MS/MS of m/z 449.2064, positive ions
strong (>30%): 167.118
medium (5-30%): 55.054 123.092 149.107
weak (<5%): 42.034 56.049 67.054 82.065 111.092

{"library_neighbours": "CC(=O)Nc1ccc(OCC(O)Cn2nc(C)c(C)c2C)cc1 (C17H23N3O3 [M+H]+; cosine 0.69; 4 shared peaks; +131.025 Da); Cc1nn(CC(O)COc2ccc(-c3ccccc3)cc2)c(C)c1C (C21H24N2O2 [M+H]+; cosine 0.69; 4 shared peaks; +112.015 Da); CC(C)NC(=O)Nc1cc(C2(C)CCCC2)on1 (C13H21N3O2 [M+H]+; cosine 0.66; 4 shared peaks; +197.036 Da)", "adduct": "[M+H]+", "neutral_mass": "448.1998", "candidate_formulas": "C18H38ClO8P (-0.4 ppm), C26H28N2O5 (-1.6 ppm), C11H26F6N8O4 (+2.2 ppm); 92 CHNOPSFCl formulas within 5 ppm", "formula": "C26H28N2O5", "smiles": "C(C(O)COc1ccc2c(=O)c(Oc3cc(C)cc(C)c3)coc2c1)n1nc(C)c(C)c1C", "instrument": "Orbitrap ID-X, MSn scans merged into one pseudo-MS2", "collision_energy": "merged NCE 20/30/40/60"}
